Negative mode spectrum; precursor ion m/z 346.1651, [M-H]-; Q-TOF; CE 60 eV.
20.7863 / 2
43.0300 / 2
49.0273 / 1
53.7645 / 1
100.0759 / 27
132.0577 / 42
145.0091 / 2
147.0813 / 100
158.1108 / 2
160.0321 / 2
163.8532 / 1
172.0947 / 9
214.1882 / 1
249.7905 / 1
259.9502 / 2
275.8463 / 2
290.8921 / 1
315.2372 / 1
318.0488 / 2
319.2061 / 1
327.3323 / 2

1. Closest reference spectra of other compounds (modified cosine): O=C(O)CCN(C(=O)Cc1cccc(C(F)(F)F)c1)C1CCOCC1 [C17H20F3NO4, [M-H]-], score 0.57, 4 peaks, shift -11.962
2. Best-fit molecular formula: C19H25NO5
3. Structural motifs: carboxylic acid; amide; benzene ring
4. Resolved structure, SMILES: O=C(O)CCN(C(=O)CC1CCOc2ccccc21)C1CCOCC1
